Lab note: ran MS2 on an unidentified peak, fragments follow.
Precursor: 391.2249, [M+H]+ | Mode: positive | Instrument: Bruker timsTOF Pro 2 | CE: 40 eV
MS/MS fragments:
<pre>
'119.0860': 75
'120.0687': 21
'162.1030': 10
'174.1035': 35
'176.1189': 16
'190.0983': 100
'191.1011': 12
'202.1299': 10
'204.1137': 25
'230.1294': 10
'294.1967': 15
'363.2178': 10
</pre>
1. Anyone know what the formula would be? C22H26N6O
2. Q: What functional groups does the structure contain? amide; benzene ring; pyridine; pyrrolidine
3. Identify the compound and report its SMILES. CCc1ccc(Cn2nnc(C(=O)Nc3cnccc3N3CCCC3)c2C)cc1
